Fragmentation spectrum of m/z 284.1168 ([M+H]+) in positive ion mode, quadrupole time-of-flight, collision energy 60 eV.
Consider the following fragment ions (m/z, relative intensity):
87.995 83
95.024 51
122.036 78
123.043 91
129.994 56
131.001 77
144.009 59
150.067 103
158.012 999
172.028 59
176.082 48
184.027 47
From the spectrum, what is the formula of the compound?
C13H18ClN3O2
Structural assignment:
O=c1[nH]ncc(N2CCC(OCC3CC3)CC2)c1Cl
